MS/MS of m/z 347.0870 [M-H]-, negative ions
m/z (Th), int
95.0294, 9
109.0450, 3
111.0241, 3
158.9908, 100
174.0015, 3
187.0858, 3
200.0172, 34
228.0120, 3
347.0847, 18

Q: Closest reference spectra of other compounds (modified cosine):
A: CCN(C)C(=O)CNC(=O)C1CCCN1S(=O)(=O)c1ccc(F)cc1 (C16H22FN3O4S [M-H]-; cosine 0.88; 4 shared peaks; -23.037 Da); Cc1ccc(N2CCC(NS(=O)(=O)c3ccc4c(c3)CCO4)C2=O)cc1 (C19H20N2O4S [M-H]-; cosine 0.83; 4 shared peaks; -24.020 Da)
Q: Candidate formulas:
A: C17H17FN2O3S (-0.3 ppm), C13H16N8S2 (+1.0 ppm), C18H21O3PS (-1.8 ppm), C19H18ClFO3 (+4.1 ppm), C17H20ClF3S (+4.7 ppm); 54 CHNOPSFCl formulas within 5 ppm
Q: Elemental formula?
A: C17H17FN2O3S
Q: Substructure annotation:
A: lactam; sulfonamide; benzene ring; aryl fluoride
Q: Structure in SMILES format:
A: Cc1ccc(N2CCC(NS(=O)(=O)c3cccc(F)c3)C2=O)cc1
Q: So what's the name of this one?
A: 3-FLUORO-N-[1-(4-METHYLPHENYL)-2-OXOPYRROLIDIN-3-YL]BENZENE-1-SULFONAMIDE
Q: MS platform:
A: Orbitrap ID-X
Q: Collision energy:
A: NCE 30%
